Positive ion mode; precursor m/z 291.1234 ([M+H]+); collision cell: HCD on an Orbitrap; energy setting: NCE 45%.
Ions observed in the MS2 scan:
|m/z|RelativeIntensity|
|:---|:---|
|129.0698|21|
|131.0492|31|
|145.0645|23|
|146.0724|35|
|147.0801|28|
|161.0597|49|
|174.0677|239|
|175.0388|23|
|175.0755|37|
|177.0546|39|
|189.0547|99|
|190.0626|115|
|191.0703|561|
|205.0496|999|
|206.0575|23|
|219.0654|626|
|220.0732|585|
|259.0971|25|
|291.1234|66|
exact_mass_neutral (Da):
290.1154
Which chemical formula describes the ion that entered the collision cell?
C16H19O5+
What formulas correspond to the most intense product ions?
220.0732 C12H12O4+, 219.0654 C12H11O4+, 205.0496 C11H9O4+
Loss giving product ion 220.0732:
C4H7O
Give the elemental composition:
C16H18O5
Any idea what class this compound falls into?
Coumarins and derivatives
Proposed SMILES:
C=C(C)C(O)Cc1c(OC)cc2oc(=O)ccc2c1OC
Identity:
(-)-Toddanol
Where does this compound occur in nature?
Toddalia asiatica
